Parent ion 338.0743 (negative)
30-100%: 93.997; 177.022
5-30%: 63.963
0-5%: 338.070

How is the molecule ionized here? [M-H]-
Q: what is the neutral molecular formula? C15H18ClN3O2S
Functional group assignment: sulfonamide, benzene ring, pyridine, piperidine, aryl chloride
SMILES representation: CS(=O)(=O)NC1CCCN(c2ccnc3cc(Cl)ccc23)C1
MS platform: Bruker timsTOF Pro 2
Energy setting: 40 eV
Collision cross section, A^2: 177.5
